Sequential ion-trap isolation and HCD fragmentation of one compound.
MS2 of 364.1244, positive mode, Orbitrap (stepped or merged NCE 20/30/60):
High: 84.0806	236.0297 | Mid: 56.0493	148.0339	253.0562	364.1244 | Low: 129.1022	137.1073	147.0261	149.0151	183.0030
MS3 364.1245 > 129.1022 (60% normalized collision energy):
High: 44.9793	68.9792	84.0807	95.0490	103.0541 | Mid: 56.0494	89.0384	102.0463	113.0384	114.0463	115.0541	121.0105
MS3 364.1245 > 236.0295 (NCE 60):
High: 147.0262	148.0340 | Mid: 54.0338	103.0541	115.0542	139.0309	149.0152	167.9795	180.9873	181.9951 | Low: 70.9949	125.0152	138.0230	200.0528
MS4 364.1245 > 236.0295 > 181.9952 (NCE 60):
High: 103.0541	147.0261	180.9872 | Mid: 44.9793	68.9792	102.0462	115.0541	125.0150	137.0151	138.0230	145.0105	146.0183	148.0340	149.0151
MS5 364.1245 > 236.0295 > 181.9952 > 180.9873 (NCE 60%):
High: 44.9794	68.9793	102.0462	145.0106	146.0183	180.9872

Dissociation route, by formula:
C18H23ClN3OS+ -(C12H10ClNS)-> C6H13N2O+
C18H23ClN3OS+ -(C6H12N2O)-> C12H11ClNS+
Question: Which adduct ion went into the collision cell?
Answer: [M+H]+
Question: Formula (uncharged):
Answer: C18H22ClN3OS
Question: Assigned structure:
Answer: c1cc(-c2nc(C(C)NC(=O)C3CCCCN3)sc2C)ccc1Cl
